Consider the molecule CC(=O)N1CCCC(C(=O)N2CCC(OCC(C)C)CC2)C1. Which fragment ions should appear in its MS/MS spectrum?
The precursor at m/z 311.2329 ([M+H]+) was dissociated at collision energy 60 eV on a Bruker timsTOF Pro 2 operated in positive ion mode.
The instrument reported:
# mass/charge	int	Annotation
82.0654	3.0	C5H8N+
84.0811	87.1	C5H10N+
94.0642	2.7	C6H8N+
112.0764	100.0	C6H10NO+
126.0921	7.1	C7H12NO+
